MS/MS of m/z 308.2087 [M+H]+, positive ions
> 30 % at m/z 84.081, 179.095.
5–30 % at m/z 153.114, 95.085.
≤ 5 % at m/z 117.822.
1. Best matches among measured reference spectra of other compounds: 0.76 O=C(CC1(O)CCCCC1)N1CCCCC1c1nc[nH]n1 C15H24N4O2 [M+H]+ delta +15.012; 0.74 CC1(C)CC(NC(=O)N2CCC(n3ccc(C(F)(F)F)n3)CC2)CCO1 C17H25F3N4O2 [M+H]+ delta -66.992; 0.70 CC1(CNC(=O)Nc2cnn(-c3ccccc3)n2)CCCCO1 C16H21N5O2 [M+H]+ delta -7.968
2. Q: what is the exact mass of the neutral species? 307.2008
3. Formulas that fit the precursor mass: C12H26FN5O3 (-1.8 ppm), C15H25N5O2 (+1.9 ppm), C10H26ClN9 (+4.7 ppm), C12H29N5O2S (-9.0 ppm); 10 CHNOPSFCl formulas within 10 ppm
4. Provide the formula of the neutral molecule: C15H25N5O2
5. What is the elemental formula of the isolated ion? C15H26N5O2+
6. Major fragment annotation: 153.114 C7H13N4+, 95.085 C7H11+, 84.081 C5H10N+
7. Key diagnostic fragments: 84.081 = tetrahydropyridinium (piperidine type)
8. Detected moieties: urea; piperidine
9. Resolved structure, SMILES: CC1(C)CCC(CNC(=O)N2CCCC(n3cncn3)C2)O1
10. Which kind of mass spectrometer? Bruker timsTOF Pro 2
11. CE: 40 eV
12. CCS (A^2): 167.4
